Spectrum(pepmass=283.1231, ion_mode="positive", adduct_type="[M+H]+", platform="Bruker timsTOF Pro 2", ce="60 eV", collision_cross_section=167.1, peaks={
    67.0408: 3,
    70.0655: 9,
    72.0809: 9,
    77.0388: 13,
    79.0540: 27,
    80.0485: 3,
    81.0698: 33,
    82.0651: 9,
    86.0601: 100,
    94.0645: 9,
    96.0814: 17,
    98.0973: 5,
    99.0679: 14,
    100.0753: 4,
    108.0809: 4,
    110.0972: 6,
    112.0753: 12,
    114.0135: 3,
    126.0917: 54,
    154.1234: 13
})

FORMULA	C12H18N4O2S
SMILES	O=C(CN1CCOC(C2CCC2)C1)Nc1nncs1
